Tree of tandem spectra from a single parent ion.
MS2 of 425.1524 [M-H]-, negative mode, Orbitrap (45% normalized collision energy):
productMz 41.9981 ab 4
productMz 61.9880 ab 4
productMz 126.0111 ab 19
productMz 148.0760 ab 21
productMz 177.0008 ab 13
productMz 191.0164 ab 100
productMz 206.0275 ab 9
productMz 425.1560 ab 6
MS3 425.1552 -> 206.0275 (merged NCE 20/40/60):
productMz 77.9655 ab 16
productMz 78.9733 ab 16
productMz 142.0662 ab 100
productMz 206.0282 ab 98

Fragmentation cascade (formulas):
C23H25N2O4S- -(C13H17NO2)-> C10H8NO2S-
FORMULA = C23H26N2O4S
SMILES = COc1cccc(C(CNS(=O)(=O)c2cccc3ccccc23)N2CCOCC2)c1
